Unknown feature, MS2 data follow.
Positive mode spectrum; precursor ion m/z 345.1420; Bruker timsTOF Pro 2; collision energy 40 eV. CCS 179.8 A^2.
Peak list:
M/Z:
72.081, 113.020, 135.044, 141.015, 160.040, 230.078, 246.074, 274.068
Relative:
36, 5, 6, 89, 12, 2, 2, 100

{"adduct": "[M+H]+", "formula": "C19H18F2N2O2", "smiles": "Cc1cccc(NC(=O)c2cc(F)cc(F)c2)c1C(=O)N1CCCC1"}
